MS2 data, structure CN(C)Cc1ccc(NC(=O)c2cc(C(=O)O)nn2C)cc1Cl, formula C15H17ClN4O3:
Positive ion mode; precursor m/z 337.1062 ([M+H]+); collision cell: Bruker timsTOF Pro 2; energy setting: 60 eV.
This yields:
m/z: 81.046; Int: 13.2 | m/z: 109.041; Int: 21.9 | m/z: 141.011; Int: 3.6 | m/z: 153.030; Int: 100.0
CCS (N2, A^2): 172.1
